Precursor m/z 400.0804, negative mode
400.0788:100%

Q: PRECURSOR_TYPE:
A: [M-H]-
Q: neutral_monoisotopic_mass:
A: 401.0877
Q: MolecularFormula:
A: C19H17ClFN5S
Q: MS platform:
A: Orbitrap ID-X
Q: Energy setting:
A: 20% (normalized)
